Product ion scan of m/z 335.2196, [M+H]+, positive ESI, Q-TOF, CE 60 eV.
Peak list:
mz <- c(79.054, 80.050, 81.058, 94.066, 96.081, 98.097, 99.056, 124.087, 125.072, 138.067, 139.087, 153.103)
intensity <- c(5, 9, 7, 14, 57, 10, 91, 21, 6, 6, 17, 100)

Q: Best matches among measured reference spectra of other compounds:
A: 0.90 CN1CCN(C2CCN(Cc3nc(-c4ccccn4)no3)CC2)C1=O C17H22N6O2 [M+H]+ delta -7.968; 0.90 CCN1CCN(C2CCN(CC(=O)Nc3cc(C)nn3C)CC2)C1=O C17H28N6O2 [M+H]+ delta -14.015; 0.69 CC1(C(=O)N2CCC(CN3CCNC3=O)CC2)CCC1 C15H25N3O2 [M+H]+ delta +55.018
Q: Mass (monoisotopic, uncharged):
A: 334.2117
Q: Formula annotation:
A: C16H26N6O2
Q: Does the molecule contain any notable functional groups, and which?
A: amide; tertiary amine; urea; piperidine; pyrazole
Q: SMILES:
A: Cc1cc(NC(=O)CN2CCC(N3CCN(C)C3=O)CC2)n(C)n1
